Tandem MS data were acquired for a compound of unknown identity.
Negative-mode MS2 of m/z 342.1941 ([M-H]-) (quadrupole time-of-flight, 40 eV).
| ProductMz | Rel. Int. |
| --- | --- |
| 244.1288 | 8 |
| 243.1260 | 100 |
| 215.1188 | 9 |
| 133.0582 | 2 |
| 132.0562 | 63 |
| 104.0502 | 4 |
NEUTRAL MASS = 343.2008
PRECURSOR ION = C18H24N5O2-
FRAGMENTS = 243.1260 C13H15N4O-, 215.1188 C13H15N2O-, 132.0562 C7H6N3-
FORMULA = C18H25N5O2
GROUPS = amide; urea; benzene ring; piperidine; pyrazole
SMILES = CC(C)CNC(=O)N1CCCC(C(=O)Nc2ccc3c[nH]nc3c2)C1
NAME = N3-(2H-indazol-6-yl)-N1-(2-methylpropyl)piperidine-1,3-dicarboxamide
